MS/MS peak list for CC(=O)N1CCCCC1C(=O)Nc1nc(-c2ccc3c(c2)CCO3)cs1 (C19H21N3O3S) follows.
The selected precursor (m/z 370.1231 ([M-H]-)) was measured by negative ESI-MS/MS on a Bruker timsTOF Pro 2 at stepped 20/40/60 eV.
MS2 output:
ProductMz & INTENSITY (%) \\
152.082 & 8 \\
183.060 & 3 \\
202.033 & 2 \\
216.037 & 3 \\
217.045 & 8 \\
294.126 & 5 \\
328.114 & 60 \\
370.124 & 100 \\
